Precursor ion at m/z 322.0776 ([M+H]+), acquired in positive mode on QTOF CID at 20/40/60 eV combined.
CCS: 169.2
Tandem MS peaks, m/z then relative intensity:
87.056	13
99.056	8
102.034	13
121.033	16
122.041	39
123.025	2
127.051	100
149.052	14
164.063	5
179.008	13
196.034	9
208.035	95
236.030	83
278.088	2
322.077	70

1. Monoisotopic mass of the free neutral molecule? 321.0696
2. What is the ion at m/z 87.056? C3H7N2O+
3. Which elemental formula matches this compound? C13H12FN5O2S
4. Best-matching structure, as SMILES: c1(-c2nnc(SCC(=O)N3CCNC3=O)[nH]2)ccccc1F
